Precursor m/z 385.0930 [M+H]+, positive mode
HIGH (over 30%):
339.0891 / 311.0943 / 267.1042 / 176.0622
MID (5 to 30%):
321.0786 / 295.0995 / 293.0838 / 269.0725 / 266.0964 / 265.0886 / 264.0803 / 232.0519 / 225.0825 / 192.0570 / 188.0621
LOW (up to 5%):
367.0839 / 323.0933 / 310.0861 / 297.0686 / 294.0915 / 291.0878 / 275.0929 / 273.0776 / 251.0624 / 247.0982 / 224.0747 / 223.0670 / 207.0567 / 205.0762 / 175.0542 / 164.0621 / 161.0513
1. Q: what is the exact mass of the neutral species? 384.0870
2. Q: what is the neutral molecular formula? C18H13FN4O5
3. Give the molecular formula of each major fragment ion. 339.0891 C17H12FN4O3+, 311.0943 C16H12FN4O2+, 267.1042 C15H12FN4+
4. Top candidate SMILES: O=C(O)c1ccc(Nc2nc(Nc3ccc(O)c(C(=O)O)c3)ncc2F)cc1
5. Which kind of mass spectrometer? Orbitrap ID-X
6. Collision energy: 60% (normalized)
